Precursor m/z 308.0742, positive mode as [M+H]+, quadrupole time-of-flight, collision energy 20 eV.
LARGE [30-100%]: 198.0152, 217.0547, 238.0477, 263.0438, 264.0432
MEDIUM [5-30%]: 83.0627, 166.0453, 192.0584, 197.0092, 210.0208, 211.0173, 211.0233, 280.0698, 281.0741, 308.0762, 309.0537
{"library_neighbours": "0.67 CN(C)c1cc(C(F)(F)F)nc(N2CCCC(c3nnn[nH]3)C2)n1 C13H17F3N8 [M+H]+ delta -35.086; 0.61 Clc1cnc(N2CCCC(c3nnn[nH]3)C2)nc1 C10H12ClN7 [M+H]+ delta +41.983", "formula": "C11H13N7S2", "smiles": "n1nc(SCCCc2nnn[nH]2)n(C)c1-c1cccs1"}
